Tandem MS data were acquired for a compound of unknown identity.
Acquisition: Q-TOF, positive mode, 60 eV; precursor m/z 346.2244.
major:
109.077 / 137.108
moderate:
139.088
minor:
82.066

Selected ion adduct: [M+H]+. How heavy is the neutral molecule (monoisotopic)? 345.2165. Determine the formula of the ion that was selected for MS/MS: C18H28N5O2+. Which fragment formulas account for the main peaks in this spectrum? 139.088 C7H11N2O+; 137.108 C8H13N2+; 109.077 C6H9N2+. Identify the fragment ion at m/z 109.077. C6H9N2+. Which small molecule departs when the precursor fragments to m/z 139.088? C11H17N3O. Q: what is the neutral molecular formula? C18H27N5O2. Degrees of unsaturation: 8. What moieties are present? amide, piperidine, pyrazole. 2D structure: CCn1nc(C)c(CC(=O)N2CCCC(c3nnc(C)o3)C2C)c1C.
